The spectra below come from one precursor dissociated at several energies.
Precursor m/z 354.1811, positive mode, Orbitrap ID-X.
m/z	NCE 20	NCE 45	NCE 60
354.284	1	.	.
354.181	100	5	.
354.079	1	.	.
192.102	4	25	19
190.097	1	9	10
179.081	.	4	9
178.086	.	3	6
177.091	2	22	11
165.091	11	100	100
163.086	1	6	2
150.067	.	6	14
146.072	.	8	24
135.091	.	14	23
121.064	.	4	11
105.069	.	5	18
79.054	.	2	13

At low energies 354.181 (C20H24N3O3+) dominates the spectrum; 165.091 (C10H13O2+) does so at high energies.
Which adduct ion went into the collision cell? [M+H]+
What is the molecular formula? C20H23N3O3
Translate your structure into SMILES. COc1cc2c(cc1OC)CN(C(=O)c1cc3c(nn1)CCCC3)CC2
